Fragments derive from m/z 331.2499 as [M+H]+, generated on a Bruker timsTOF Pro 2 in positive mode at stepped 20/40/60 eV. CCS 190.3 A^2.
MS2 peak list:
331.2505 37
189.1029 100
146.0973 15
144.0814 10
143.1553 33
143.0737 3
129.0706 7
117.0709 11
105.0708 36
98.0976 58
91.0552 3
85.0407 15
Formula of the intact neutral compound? C19H30N4O
Key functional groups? secondary amine, tertiary amine, urea, benzene ring, piperidine
Assigned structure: CN(C)CC1CCN(C(=O)NCC2Cc3ccccc3CN2)CC1
